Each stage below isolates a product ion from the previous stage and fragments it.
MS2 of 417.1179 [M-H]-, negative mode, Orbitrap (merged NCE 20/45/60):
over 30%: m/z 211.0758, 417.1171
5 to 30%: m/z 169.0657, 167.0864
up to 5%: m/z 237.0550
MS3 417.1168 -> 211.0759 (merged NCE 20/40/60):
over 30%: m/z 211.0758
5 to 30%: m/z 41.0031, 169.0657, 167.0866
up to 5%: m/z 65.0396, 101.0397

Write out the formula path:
C21H21O9- -(C7H10O7)-> C14H11O2-
formula	C21H22O9
class	Phenylpropanoids and polyketides / Stilbenes
smiles	O=C(OC1OC(CO)C(O)C(O)C1O)c1c(O)cc(O)cc1C=Cc1ccccc1
